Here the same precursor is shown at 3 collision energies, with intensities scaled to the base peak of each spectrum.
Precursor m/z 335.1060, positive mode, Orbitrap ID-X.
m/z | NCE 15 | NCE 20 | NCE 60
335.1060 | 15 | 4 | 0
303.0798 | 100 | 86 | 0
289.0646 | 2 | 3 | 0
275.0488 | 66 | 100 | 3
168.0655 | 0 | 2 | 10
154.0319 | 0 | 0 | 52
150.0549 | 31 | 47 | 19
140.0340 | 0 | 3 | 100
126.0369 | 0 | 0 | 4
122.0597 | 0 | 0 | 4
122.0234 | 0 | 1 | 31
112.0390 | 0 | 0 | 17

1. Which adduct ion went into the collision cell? [M+H]+
2. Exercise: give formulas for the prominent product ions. 303.0798 C15H15N2O3S+; 275.0488 C13H11N2O3S+; 154.0319 C7H8NOS+; 150.0549 C8H8NO2+; 122.0234 C6H4NO2+
3. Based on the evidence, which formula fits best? C16H18N2O4S
4. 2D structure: CCOc1ncccc1C(=O)Nc1sc(C)c(C)c1C(=O)OC
